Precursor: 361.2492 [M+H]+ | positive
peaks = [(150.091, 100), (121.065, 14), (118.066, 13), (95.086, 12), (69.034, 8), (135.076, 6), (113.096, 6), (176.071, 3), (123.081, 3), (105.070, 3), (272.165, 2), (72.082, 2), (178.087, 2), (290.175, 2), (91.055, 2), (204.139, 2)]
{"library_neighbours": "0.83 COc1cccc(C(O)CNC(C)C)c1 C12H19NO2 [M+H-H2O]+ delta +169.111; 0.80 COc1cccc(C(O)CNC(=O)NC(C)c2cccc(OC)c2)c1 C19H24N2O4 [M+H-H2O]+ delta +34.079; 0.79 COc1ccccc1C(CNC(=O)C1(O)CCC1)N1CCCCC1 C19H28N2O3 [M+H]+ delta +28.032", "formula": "C21H32N2O3", "smiles": "COc1ccccc1C(CNC(=O)C1CCOC1C(C)C)N1CCCC1", "instrument": "Bruker timsTOF Pro 2", "collision_energy": "40 eV", "ccs": "190.8"}
